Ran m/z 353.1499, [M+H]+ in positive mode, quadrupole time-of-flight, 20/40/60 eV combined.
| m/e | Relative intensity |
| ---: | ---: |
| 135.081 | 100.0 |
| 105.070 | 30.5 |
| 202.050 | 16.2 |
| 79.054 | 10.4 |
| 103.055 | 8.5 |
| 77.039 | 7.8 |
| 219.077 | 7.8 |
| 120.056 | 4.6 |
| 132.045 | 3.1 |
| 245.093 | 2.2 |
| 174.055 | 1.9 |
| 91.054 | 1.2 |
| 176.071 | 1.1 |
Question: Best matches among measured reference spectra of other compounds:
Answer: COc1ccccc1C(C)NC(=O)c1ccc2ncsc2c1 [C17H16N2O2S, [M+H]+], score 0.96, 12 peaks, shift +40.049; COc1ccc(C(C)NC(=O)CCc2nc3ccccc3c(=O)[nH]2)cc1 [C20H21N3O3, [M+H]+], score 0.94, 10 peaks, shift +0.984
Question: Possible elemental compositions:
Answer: C20H20N2O4 (+0.9 ppm), C10H18F2N8O4 (+2.0 ppm), C18H25O5P (-3.8 ppm); 75 CHNOPSFCl formulas within 10 ppm
Question: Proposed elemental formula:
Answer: C20H20N2O4
Question: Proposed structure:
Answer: COc1ccccc1C(C)NC(=O)c1cccc(N2C(=O)CCC2=O)c1
Question: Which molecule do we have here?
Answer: 3-(2,5-dioxopyrrolidin-1-yl)-N-[1-(2-methoxyphenyl)ethyl]benzamide
